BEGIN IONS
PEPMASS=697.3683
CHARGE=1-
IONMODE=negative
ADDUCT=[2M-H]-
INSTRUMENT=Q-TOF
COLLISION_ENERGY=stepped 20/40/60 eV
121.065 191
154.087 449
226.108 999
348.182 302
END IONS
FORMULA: C19H27NO5
RDBE: 7
SMILES: Cc1cccc(OCCC(=O)N(CCC(=O)O)C2CCOCC2)c1C
